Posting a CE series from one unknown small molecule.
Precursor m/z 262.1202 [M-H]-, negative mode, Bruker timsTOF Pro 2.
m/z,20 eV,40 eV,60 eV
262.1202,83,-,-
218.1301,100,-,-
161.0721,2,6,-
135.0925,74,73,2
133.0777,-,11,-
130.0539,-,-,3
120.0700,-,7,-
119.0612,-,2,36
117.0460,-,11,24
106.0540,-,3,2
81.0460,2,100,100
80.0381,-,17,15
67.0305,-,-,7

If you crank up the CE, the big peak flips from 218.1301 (C12H16N3O-) to 81.0460 (C4H5N2-).
- Based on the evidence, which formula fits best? C13H17N3O3
- Candidate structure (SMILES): Cn1cncc1C1C(C(=O)O)CCC(=O)N1C1CC1
